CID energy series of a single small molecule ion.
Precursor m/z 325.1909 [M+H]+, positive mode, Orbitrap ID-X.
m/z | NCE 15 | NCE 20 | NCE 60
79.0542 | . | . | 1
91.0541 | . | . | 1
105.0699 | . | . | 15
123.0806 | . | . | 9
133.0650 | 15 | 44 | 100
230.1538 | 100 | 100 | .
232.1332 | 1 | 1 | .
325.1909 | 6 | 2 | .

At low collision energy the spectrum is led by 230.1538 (C15H20NO+); at high energy, 133.0650 (C9H9O+) takes over.
{"fragments": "230.1538 C15H20NO+; 133.0650 C9H9O+; 105.0699 C8H9+", "formula": "C20H24N2O2", "smiles": "Cc1ccc(C)c(C(=O)N2CCCC(COc3ccncc3)C2)c1"}
